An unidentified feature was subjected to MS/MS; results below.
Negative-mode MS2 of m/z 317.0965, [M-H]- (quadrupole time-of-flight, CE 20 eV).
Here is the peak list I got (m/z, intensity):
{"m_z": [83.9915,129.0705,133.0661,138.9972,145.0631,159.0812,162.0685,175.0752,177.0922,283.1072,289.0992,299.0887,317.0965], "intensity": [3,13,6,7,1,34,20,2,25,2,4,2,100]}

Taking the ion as [M-H]-, the neutral mass is 317.0965 + 1.0073 = 318.1038 Da.
Only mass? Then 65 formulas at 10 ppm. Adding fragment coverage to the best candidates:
C16H18N2O3S -0.1 ppm, 100%
C11H19ClN6OS +2.6 ppm, 98%
C10H19N6O2PS +3.1 ppm, 98%
C13H19FN2O4S -3.7 ppm, 96%
C9H15FN8O2S +4.7 ppm, 98%
Preferred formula C16H18N2O3S -- -0.1 ppm, RDBE 9, strongest fragment support.
Interpreting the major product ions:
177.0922 C11H13O2-, loss of C5H4N2OS
162.0685 C10H10O2-, loss of C6H7N2OS
159.0812 C11H11O-, loss of C5H6N2O2S
138.9972 C5H3N2OS-, loss of C11H14O2
129.0705 C10H9-, loss of C6H8N2O3S
The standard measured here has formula C16H18N2O3S and structure COc1ccc(C2(C(=O)NCc3nccs3)CC(O)C2)cc1.
Stereochemistry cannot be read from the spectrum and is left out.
